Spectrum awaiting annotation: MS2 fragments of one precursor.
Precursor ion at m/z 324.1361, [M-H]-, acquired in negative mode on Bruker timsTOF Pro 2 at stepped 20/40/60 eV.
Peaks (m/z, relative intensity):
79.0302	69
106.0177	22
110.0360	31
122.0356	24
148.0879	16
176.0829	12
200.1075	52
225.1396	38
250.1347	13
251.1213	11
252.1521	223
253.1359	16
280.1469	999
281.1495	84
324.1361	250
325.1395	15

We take [M-H]-, so the intact neutral weighs 324.1361 + 1.0073 = 325.1434 Da.
Within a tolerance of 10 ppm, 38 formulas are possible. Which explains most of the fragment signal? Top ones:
C15H20FN3O4 -1.3 ppm, 94%
C9H21FN7O3P +1.9 ppm, 94%
C18H19N3O3 +2.3 ppm, 94%
C10H23N5O5S +4.3 ppm, 89%
C9H24N7O2PS -4.9 ppm, 93%
Equal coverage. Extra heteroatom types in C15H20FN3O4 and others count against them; C18H19N3O3 stands (+2.3 ppm, RDBE 11).
What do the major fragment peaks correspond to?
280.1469 C17H18N3O-, loss of carbon dioxide (CO2)
252.1521 C16H18N3-, loss of C2O3
200.1075 C13H14NO-, loss of C5H4N2O2
79.0302 C4H3N2-, loss of C14H15NO3
The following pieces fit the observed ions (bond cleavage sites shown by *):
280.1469 *c1cnc(C(=O)N2CCCC2CCc2ccccc2)cn1
200.1075 *C(=O)N1CCCC1CCc1ccccc1
79.0302 *c1cnc(*)cn1
Hit: 5-[2-(2-phenylethyl)pyrrolidine-1-carbonyl]pyrazine-2-carboxylic acid, C18H19N3O3, C(=O)(O)c1cnc(C(=O)N2CCCC2CCc2ccccc2)cn1
Remember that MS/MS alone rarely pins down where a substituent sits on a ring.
